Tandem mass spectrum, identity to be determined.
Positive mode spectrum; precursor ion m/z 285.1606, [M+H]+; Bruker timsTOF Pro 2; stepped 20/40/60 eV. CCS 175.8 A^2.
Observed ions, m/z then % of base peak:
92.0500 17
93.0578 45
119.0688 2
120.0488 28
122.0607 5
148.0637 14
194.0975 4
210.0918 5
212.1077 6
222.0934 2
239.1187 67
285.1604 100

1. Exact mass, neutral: 284.1525
2. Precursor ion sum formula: C17H21N2O2+
3. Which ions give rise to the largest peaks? 239.1187 C15H15N2O+; 93.0578 C6H7N+; 92.0500 C6H6N+
4. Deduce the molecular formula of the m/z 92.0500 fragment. C6H6N+
5. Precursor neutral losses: C2H6O (ethanol) to 239.1187
6. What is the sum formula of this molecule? C17H20N2O2
7. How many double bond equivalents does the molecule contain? 9
8. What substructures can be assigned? amide, benzene ring, pyridine
9. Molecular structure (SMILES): CCOC(CNC(=O)c1ccc(C)nc1)c1ccccc1
